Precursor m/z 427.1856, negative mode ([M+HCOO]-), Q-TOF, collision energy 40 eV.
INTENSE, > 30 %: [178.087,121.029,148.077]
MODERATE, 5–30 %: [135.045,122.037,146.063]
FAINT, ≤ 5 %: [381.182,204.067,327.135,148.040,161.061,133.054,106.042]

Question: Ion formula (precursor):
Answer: C23H27N2O6-
Question: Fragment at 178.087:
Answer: C10H12NO2-
Question: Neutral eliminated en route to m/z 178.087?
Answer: C13H15NO4
Question: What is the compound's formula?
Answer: C22H26N2O4
Question: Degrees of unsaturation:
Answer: 11
Question: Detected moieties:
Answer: phenol, urea, benzene ring, morpholine
Question: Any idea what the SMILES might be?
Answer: O=C(NCc1ccccc1OC1CCC1)N1CCOC(c2cccc(O)c2)C1
